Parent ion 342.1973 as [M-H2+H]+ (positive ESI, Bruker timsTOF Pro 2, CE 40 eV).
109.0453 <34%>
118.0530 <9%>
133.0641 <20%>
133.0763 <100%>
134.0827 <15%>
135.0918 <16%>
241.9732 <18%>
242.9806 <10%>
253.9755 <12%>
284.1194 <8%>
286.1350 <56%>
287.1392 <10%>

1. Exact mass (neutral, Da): 343.2060
2. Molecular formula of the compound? C20H26FN3O
3. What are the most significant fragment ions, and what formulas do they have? 286.1350 C16H17FN3O+; 135.0918 C8H11N2+; 133.0763 C8H9N2+; 118.0530 C7H6N2+; 109.0453 C7H6F+
4. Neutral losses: C4H8 (butene) to 286.1350
5. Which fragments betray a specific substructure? 109.0453 = fluorobenzyl
6. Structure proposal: Cn1ncc2c1CC(C(=O)N(Cc1cccc(F)c1)C(C)(C)C)CC2
